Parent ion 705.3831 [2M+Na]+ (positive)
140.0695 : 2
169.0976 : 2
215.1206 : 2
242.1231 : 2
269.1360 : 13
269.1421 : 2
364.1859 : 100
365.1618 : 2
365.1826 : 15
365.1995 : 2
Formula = C17H23N7O
Smiles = O=C(CCNc1ncccn1)N1CCC(c2nnc3n2CCC3)CC1
Instrument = Bruker timsTOF Pro 2
Collision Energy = 60 eV
Ccs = 246.8
